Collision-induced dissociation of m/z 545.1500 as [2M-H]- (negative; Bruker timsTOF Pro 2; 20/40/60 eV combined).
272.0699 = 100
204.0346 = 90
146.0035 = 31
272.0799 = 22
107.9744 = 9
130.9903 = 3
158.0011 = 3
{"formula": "C10H15N3O4S", "precursor_ion": "C20H29N6O8S2-", "name": "1-[(1H-imidazole-4-sulfonamido)methyl]cyclopentane-1-carboxylic acid", "smiles": "O=S(=O)(NCC1(C(=O)O)CCCC1)c1c[nH]cn1"}
